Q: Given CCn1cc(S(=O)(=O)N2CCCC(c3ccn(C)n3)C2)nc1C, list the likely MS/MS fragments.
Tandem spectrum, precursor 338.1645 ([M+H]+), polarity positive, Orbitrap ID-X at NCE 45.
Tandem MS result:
mz=56.0494, abundance=21
mz=95.0602, abundance=73
mz=109.0759, abundance=24
mz=135.0916, abundance=26
mz=149.1073, abundance=55
mz=164.1183, abundance=40
mz=191.0485, abundance=50
mz=228.0803, abundance=100
